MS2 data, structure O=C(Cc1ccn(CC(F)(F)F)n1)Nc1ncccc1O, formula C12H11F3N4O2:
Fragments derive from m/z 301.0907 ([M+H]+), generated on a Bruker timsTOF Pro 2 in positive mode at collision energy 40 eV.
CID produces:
* 93.045, 5.2
* 94.030, 5.2
* 110.022, 2.6
* 111.056, 100.0
* 163.048, 70.5 <C6H6F3N2+>
* 191.043, 15.4 <C7H6F3N2O+>
* 283.080, 3.2 <C12H10F3N4O+>
